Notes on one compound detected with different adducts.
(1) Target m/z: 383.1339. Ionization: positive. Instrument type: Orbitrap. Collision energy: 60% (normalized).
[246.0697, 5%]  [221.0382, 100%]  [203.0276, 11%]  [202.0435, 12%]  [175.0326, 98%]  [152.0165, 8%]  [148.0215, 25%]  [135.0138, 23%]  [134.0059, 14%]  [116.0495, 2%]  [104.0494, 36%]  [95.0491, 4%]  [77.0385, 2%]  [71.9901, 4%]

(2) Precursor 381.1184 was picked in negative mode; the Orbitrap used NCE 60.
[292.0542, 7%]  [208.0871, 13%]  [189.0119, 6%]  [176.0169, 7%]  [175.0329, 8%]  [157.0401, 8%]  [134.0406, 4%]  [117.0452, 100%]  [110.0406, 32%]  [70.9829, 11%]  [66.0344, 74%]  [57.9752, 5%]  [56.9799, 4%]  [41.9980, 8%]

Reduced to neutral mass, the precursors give 382.1266 from 383.1339 as [M+H]+; 382.1257 from 381.1184 as [M-H]-.
Q: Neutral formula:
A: C20H19FN4OS
Q: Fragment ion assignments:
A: from the [M+H]+ precursor, 203.0276 C10H7N2OS+, 202.0435 C10H8N3S+, 175.0326 C9H7N2S+, 152.0165 C7H6NOS+, 104.0494 C7H6N+
Q: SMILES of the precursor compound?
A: O=C(c1csc(Nc2ccccc2)n1)N1CCN(c2ccccc2F)CC1
